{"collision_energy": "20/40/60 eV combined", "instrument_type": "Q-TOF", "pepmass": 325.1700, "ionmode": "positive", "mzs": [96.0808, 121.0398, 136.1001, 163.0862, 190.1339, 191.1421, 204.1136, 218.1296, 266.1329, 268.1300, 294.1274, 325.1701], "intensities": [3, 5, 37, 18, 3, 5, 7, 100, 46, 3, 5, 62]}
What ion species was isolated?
[M+H]+
Assigned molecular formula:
C15H24N4O2S
Losses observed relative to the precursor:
CH5N (methylamine) to 294.1274
Known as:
(2S)-N-methyl-2-({7-methyl-5H,6H,7H,8H-imidazo[1,2-a]pyridin-3-yl}formamido)-4-(methylsulfanyl)butanamide
Structure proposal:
CNC(=O)C(CCSC)NC(=O)c1cnc2n1CCC(C)C2
